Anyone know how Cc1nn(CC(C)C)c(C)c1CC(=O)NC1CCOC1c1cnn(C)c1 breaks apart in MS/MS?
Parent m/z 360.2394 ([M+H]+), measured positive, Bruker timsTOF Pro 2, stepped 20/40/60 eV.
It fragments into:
360.240[100] <C19H30N5O2+>,165.139[52] <C10H17N2+>,109.077[51] <C6H9N2+>,168.114[29] <C8H14N3O+>,193.134[10] <C11H17N2O+>,150.103[10] <C8H12N3+>
278.187[7] <C15H24N3O2+>,138.104[5] <C7H12N3+>
Ion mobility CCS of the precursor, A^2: 191.0
